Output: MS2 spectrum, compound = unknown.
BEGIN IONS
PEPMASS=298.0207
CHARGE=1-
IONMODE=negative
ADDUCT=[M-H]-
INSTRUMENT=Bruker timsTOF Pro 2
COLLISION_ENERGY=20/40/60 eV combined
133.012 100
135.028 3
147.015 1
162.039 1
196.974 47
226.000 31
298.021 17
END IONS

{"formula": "C12H13NO4S2", "name": "2-(N-methyl-1-benzothiophene-3-sulfonamido)propanoic acid", "smiles": "CC(C(=O)O)N(C)S(=O)(=O)c1csc2ccccc12"}
